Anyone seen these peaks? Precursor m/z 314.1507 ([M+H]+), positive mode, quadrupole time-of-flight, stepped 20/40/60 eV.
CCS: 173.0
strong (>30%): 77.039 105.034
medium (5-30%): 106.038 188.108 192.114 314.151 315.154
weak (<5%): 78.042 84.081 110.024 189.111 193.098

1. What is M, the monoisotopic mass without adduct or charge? 313.1426
2. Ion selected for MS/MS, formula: C17H20N3O3+
3. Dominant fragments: 192.114 C10H14N3O+; 188.108 C12H14NO+; 105.034 C7H5O+; 84.081 C5H10N+; 77.039 C6H5+
4. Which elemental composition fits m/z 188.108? C12H14NO+
5. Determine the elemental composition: C17H19N3O3
6. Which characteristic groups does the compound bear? amide; benzene ring; piperidine
7. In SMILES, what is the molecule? Cc1cc(C(=O)NC2CCCN(C(=O)c3ccccc3)C2)no1
8. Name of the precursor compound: N-(1-benzoylpiperidin-3-yl)-5-methyl-1,2-oxazole-3-carboxamide
